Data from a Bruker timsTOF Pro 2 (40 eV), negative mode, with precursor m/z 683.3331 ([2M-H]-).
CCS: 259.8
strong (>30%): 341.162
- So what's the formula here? C18H22N4O3
- Major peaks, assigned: 341.162 C18H21N4O3-
